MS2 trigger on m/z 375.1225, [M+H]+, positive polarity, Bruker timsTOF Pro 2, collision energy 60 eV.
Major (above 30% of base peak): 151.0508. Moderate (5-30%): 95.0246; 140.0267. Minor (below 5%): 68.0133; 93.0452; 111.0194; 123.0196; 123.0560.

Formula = C18H19ClN4O3
Smiles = CN(C(=O)c1cc2n(n1)CCCO2)C1CCN(c2ccccc2Cl)C1=O
